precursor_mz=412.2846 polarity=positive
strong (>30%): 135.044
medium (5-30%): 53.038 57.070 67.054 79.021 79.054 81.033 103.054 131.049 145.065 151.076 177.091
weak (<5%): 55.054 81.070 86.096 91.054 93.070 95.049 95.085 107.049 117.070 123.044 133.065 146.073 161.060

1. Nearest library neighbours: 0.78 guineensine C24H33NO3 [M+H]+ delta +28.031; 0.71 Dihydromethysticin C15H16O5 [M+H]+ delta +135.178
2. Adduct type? [M+H]+
3. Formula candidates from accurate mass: C26H37NO3 (0.0 ppm), C21H38ClN5O (+2.0 ppm), C23H38FNO4 (-2.8 ppm), C19H34FN7O2 (+3.7 ppm); 17 CHNOPSFCl formulas within 5 ppm
4. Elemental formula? C26H37NO3
5. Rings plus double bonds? 9
6. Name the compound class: Organoheterocyclic compounds > Benzodioxoles
7. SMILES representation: CC(C)CNC(=O)C=CC=CCCCCCCCCC=Cc1ccc2c(c1)OCO2
8. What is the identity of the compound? Brachystamide b
9. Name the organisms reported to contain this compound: Piper retrofractum, Piper sarmentosum, Piper mullesua
10. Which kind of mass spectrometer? Orbitrap ID-X
11. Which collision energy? 60% (normalized)
